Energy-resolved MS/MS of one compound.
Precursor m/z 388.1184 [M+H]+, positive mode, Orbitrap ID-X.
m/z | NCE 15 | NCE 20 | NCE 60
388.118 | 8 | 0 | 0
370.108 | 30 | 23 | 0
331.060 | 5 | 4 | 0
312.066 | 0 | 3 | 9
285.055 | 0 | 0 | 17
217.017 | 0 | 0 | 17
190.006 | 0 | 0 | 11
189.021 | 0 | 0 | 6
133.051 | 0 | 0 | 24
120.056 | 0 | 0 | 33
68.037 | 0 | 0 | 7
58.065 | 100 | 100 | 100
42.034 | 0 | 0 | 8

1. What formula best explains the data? C18H18ClN5O3
2. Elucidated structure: CC(CO)NC(=O)c1cc(-c2ccc(Cl)cc2)nn(-c2cnn(C)c2)c1=O
